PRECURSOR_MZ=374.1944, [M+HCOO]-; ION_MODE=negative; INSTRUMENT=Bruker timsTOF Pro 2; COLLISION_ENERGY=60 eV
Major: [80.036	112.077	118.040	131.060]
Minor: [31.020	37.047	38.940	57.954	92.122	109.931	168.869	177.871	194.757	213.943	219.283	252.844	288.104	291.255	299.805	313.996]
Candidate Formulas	C16H23N7O (-0.6 ppm), C15H27F4NO2 (-4.8 ppm), C10H25F2N7O3 (-7.6 ppm); 23 CHNOPSFCl formulas within 10 ppm
Formula	C16H23N7O
Fragments	112.077 C6H10NO-
Smiles	C(C(=O)NCC1CC(C)N(c2ccc3nnnn3n2)C1)C1CCC1
